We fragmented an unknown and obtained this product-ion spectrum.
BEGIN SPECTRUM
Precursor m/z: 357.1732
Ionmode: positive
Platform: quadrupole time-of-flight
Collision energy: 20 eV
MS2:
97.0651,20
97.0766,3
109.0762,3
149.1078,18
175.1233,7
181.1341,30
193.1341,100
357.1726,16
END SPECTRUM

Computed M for [M+H]+: 357.1732 - 1.0073 = 356.1659
Accurate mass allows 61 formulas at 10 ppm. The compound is C19H21FN4O2 (+3.0 ppm, 11 rings plus double bonds).
Fragments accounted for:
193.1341 C11H17N2O+, loss of C8H5FN2O
181.1341 C10H17N2O+, loss of C9H5FN2O
175.1233 C11H15N2+, loss of C8H7FN2O2
149.1078 C9H13N2+, loss of C10H9FN2O2
97.0651 C6H9O+, loss of C13H13FN4O
All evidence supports C19H21FN4O2 with the connectivity CCn1cc(C2OCCCC2CNC(=O)c2ccc(F)c(C#N)c2)cn1.
